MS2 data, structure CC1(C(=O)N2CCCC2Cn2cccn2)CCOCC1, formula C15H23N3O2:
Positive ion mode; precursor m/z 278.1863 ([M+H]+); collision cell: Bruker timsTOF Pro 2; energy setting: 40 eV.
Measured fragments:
69.071	3
79.055	4
81.070	17
84.081	48
99.081	20
102.091	2
112.076	5
210.149	100
